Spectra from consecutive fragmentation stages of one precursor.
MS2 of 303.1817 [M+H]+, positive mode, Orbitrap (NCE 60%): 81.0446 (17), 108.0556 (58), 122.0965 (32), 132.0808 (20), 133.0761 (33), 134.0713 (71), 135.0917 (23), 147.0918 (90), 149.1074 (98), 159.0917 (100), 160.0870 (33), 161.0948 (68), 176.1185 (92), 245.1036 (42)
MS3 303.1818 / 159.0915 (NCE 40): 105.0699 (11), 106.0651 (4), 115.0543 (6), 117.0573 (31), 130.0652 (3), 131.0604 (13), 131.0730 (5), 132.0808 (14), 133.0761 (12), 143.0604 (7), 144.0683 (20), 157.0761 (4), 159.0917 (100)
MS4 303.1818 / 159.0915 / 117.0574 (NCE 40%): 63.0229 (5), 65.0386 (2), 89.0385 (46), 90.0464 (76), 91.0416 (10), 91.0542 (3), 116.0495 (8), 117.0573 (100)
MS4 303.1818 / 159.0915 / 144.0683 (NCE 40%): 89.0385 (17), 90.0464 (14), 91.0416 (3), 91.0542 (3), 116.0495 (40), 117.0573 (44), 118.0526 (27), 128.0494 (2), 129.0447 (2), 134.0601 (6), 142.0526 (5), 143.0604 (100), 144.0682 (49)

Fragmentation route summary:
C16H23N4O2+, minus C6H12N2O2 gives C10H11N2+, minus C2H4N gives C8H7N+
C16H23N4O2+, minus C6H12N2O2 gives C10H11N2+, minus CH3 gives C9H8N2+
FORMULA	C16H22N4O2
CLASS	Amino acids, peptides, and analogues
SMILES	C=CC(C)(C)c1[nH]cnc1C=C1NC(=O)C(C(C)C)NC1=O
NAME	Aurantiamine
